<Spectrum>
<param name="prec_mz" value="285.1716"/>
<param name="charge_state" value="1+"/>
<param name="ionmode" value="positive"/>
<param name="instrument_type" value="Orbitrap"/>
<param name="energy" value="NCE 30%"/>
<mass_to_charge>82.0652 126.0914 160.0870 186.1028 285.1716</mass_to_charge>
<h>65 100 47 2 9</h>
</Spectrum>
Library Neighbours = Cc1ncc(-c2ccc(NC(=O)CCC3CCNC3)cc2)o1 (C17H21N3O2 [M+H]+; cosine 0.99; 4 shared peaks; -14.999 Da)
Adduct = [M+H]+
Neutral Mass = 284.1637
Formula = C16H20N4O
Smiles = c1(-n2cccn2)ccc(NC(=O)CCC2CCNC2)cc1
